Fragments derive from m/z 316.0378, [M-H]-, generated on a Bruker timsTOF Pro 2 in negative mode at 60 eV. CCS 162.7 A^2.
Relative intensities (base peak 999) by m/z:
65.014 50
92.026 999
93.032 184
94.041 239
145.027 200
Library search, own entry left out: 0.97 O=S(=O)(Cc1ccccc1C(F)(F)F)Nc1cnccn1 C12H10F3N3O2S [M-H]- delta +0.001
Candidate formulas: C12H10F3N3O2S (+1.6 ppm), C12H13F2N3OS2 (-5.5 ppm), C8H13ClFN3O7 (+7.8 ppm); 73 CHNOPSFCl formulas within 10 ppm
Empirical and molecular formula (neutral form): C12H10F3N3O2S
Resolved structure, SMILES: O=S(=O)(Cc1cccc(C(F)(F)F)c1)Nc1cnccn1
